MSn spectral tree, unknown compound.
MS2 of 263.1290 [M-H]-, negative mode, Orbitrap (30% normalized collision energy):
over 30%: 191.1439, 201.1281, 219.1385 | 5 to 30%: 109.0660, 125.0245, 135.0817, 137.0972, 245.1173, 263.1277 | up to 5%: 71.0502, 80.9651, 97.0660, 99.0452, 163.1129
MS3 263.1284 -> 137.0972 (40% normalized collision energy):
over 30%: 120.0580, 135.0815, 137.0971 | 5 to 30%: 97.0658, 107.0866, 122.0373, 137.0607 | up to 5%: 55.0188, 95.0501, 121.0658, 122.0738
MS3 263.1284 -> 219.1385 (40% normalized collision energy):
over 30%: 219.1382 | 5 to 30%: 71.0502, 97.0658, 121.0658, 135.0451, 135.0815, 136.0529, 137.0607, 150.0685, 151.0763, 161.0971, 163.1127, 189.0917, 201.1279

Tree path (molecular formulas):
C15H19O4- -(CO2)-> C14H19O2-
Formula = C15H20O4
Np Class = Terpenoids > Sesquiterpenoids
Smiles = CC1=CCCC(C)C(=O)CC2=C(C)C(=O)OC2(O)C1
Name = (9E)-11a-hydroxy-3,6,10-trimethyl-6,7,8,11-tetrahydro-4H-cyclodeca[b]furan-2,5-dione
Main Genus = Curcuma
